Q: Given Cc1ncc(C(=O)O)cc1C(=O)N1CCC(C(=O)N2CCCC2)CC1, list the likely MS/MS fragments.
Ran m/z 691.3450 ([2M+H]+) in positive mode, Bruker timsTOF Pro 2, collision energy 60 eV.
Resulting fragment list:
5–30 %: m/z 70.0645 72.0801 148.0383 181.1244 181.1349 231.1131 259.1084 328.1671
> 30 %: m/z 164.0357 346.1762
